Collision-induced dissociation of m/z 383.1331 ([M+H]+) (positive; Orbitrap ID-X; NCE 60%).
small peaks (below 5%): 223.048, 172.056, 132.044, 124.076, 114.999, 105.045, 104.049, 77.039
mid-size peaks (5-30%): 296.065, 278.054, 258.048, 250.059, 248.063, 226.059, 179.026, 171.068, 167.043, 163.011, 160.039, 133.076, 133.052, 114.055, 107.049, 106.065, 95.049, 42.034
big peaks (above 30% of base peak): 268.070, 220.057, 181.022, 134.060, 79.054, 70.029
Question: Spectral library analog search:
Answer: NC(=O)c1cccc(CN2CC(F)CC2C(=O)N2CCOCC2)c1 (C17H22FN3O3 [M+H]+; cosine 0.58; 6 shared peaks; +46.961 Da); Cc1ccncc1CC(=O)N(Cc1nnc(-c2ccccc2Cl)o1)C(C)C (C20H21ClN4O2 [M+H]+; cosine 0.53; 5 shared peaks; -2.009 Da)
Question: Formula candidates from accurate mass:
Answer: C16H24F2O6S (-0.9 ppm), C12H20F6N4OS (-1.0 ppm), C17H17F3N4O3 (+1.4 ppm), C22H20ClFN2O (+2.6 ppm), C11H22N6O7S (-3.3 ppm); 66 CHNOPSFCl formulas within 5 ppm
Question: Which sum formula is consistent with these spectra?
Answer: C17H17F3N4O3
Question: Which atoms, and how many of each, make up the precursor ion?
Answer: C17H18F3N4O3+
Question: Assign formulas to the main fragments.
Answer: 278.054 C13H7F3N3O+, 268.070 C12H9F3N3O+, 248.063 C12H8F2N3O+, 163.011 C5H2F3N2O+, 134.060 C8H8NO+, 133.076 C8H9N2+, 106.065 C7H8N+, 70.029 C3H4NO+
Question: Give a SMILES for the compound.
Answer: Cc1c(NC(=O)c2cc(C(F)(F)F)[nH]n2)cccc1C(=O)N1CCOCC1
